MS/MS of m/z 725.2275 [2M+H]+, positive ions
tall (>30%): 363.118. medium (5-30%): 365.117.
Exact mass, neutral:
362.1100
What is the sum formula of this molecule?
C18H19FN2O3S
Which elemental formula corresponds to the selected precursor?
C36H39F2N4O6S2+
Which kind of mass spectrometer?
Bruker timsTOF Pro 2
Which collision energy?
20 eV
Collision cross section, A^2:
264.9
